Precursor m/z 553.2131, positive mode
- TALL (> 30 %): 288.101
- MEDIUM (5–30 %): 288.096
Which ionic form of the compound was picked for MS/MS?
[2M+Na]+
Predicted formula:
C14H16FNO3
Fragment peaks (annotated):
288.101 C14H16FNNaO3+
Instrument:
Bruker timsTOF Pro 2
Which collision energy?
20 eV
Collision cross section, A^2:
225.4
